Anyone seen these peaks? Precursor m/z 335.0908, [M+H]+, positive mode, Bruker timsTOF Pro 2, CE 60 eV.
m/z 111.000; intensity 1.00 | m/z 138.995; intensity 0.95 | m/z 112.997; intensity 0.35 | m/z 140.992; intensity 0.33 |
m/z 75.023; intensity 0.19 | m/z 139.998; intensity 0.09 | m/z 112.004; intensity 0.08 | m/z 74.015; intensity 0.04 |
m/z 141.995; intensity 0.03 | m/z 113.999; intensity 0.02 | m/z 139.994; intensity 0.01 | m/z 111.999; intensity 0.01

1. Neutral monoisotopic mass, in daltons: 334.0833
2. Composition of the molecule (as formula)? C15H15ClN4O3
3. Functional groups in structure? carboxylic acid; amide; benzene ring; piperidine; aryl chloride
4. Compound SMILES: O=C(O)c1cn(C2CCCN(C(=O)c3ccccc3Cl)C2)nn1
